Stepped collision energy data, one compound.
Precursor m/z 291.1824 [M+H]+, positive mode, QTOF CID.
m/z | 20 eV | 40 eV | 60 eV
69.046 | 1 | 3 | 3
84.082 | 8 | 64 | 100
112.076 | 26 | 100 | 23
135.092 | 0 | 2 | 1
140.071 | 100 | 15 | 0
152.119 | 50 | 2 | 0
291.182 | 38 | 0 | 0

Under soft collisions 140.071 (C7H10NO2+) leads; under hard collisions 84.082 (C5H10N+) leads.
Formula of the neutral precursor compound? C15H22N4O2. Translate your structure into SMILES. O=C1CCCCN1CC(=O)N1CCCCC1c1ncc[nH]1.
